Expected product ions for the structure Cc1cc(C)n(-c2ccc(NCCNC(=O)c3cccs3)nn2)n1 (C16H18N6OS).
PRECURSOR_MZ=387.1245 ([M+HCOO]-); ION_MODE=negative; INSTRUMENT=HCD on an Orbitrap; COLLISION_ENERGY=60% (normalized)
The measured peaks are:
41.9981 = 100,
44.9978 = 63,
82.9957 = 50,
188.0937 = 20
